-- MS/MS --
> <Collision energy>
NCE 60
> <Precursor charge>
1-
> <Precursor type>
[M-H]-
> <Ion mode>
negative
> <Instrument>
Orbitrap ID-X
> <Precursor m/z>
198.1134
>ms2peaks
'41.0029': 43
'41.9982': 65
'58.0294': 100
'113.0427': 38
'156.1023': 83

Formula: C10H17NO3
Smiles: CC(=O)NC1(C(=O)O)CCCCCC1
